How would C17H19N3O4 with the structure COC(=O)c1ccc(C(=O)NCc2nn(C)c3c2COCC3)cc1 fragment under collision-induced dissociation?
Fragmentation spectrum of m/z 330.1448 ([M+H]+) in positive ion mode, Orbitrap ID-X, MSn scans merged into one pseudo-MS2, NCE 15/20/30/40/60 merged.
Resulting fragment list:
strong (>30%): 121.0759 151.0865
medium (5-30%): 70.0650 167.1179 131.0603 68.0494 42.0339 53.0386 173.1074 82.0286 58.0650
weak (<5%): 77.0385 330.1422 43.0291 80.0494 104.0493 83.0365 95.0490
